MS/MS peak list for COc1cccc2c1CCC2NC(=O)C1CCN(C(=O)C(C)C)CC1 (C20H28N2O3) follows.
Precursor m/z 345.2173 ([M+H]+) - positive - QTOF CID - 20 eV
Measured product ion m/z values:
s [over 30%]: 147.0812, 199.1449
m [5 to 30%]: 129.1030, 345.2177, 112.0766
w [up to 5%]: 182.1186
CCS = 187.3
